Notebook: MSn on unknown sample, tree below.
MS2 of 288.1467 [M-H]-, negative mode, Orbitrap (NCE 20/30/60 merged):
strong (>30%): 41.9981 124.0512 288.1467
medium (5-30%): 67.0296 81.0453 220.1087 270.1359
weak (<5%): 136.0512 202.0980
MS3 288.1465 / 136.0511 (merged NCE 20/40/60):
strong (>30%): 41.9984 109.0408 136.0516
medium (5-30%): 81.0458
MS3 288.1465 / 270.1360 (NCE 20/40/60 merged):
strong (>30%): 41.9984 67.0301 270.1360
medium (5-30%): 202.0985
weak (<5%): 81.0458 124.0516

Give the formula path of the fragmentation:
C14H18N5O2-, minus C8H12N2O gives C6H6N3O-
C14H18N5O2-, minus H2O gives C14H16N5O-
Which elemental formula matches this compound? C14H19N5O2. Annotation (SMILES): Cc1cc(=O)[nH]c(NC2CC(Cn3cccn3)CC2O)n1.
